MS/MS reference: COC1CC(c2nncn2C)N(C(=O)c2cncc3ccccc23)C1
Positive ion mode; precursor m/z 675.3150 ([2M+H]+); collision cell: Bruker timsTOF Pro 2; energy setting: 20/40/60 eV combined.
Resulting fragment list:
338.161:100[C18H20N5O2+] 156.045:48[C10H6NO+] 255.112:8[C15H15N2O2+] 239.093:3
CCS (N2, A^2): 250.9
